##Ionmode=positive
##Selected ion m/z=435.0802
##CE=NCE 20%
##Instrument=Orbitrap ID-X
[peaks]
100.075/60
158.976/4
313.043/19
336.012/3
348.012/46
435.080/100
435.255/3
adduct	[M+H]+
formula	C20H20Cl2N4OS
smiles	Clc1cccc(Cl)c1CSc1nnc(CN2CCOCC2)n1-c1ccccc1
name	2,6-dichlorobenzyl 5-(4-morpholinylmethyl)-4-phenyl-4H-1,2,4-triazol-3-yl sulfide
